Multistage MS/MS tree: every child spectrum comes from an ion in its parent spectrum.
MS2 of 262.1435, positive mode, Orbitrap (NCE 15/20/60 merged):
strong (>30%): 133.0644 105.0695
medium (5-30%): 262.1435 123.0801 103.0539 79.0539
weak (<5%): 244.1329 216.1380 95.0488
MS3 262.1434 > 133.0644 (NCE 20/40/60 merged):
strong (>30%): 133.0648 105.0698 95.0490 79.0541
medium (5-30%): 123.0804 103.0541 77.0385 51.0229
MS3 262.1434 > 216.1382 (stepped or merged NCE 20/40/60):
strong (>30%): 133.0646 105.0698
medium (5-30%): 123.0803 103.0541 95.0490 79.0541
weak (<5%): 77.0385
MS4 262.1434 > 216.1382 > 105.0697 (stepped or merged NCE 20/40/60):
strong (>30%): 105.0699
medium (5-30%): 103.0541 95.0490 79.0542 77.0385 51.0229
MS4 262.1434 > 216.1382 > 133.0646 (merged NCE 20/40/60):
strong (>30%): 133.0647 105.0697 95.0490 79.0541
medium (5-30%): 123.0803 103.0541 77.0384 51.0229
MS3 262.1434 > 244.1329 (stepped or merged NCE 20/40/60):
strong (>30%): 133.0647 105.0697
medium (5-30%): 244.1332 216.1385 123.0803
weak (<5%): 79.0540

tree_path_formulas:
C15H20NO3+ -(C6H11NO2)-> C9H9O+
C15H20NO3+ -(CH2O2)-> C14H18NO+ -(C6H9NO)-> C8H9+
C15H20NO3+ -(CH2O2)-> C14H18NO+ -(C5H9N)-> C9H9O+
C15H20NO3+ -(H2O)-> C15H18NO2+
Which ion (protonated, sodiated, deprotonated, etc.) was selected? [M+H]+. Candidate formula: C15H19NO3. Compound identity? 1-(2,3-DIMETHYLBENZOYL)PIPERIDINE-2-CARBOXYLIC ACID. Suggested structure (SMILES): C1CCCN(C(=O)c2cccc(C)c2C)C1C(=O)O.
